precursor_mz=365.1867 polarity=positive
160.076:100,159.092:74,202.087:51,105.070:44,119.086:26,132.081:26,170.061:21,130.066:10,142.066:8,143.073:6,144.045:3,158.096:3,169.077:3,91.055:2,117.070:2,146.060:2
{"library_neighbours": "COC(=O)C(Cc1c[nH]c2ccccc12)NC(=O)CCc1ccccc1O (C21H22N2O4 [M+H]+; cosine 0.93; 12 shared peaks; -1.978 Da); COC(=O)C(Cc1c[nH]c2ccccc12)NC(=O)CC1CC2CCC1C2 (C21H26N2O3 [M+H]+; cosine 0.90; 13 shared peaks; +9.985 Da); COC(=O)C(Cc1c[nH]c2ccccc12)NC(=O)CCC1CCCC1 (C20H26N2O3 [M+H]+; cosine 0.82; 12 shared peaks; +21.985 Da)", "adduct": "[M+H]+", "formula": "C22H24N2O3", "smiles": "COC(=O)C(Cc1c[nH]c2ccccc12)NC(=O)CCc1ccc(C)cc1", "instrument": "Bruker timsTOF Pro 2", "collision_energy": "40 eV", "ccs": "182.8"}
